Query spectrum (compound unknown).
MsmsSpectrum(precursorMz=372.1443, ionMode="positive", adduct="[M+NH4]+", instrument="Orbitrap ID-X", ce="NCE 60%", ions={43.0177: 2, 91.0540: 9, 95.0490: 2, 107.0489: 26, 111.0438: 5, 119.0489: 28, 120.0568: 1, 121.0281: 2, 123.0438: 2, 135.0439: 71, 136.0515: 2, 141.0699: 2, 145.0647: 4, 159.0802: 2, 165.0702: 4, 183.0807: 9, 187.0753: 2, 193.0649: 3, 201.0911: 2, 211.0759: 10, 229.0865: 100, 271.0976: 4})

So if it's [M+NH4]+, the molecule itself is 372.1443 - 18.0338 = 354.1105 Da.
Mass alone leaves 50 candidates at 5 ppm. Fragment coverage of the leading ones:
C20H18O6 +0.4 ppm, 100%
C13H18N6O4S -1.6 ppm, 99%
C12H21F2N4O2PS +3.9 ppm, 98%
Top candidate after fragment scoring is C20H18O6 at +0.4 ppm with RDBE 12.
The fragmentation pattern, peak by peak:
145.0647 C10H9O+, loss of C10H13NO5
135.0439 C8H7O2+, loss of C12H15NO4
119.0489 C8H7O+, loss of C12H15NO5
107.0489 C7H7O+, loss of C13H15NO5
91.0540 C7H7+, loss of C13H15NO6; benzyl/tropylium
Class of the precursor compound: Stilbenes
We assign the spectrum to triacetylresveratrol, formula C20H18O6, SMILES C(C)(=O)Oc1ccc(C=Cc2cc(OC(C)=O)cc(OC(C)=O)c2)cc1.
